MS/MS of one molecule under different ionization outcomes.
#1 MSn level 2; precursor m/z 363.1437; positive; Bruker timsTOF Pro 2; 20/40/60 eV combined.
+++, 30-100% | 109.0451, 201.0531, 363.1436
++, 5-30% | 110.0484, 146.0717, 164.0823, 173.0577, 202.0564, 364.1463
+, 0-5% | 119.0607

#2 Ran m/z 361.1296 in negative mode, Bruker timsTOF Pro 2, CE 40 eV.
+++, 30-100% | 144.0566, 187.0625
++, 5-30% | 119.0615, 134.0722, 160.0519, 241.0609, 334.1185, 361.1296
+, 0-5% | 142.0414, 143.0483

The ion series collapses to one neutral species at 362.1364 from 363.1437 as [M+H]+, 362.1369 from 361.1296 as [M-H]-.
1. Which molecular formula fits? C18H17F3N4O
2. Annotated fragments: from the [M-H]- precursor, 187.0625 C9H7N4O-; 160.0519 C8H6N3O-; 144.0566 C8H6N3-; 134.0722 C7H8N3-
3. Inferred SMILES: Cc1[nH]c2ncnc(NC(=O)c3ccc(CCC(F)(F)F)cc3)c2c1C
